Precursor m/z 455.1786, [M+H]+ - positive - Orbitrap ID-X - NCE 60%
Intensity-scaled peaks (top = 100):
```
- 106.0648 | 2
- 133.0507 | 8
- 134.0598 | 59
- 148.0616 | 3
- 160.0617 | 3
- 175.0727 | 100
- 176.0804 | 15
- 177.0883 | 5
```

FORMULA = C20H22N8O5
SMILES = c1cc(C(=O)NC(CCC(=O)O)C(=O)O)ccc1N(C)Cc1cnc2nc(N)nc(N)c2n1
NAME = methotrexate
